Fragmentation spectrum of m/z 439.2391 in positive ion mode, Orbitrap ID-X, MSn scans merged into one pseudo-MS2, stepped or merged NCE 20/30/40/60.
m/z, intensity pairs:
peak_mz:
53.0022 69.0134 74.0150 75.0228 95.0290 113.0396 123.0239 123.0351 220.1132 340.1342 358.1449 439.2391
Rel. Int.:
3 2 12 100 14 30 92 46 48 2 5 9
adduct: [M+H]+
formula: C26H31FN2O3
groups: amide, benzene ring, piperidine, aryl fluoride
smiles: CC1CCN(C(=O)c2ccc(OCC3CCCN(C(=O)c4ccccc4F)C3)cc2)CC1
name: 1-(2-FLUOROBENZOYL)-3-{[4-(4-METHYLPIPERIDINE-1-CARBONYL)PHENOXY]METHYL}PIPERIDINE
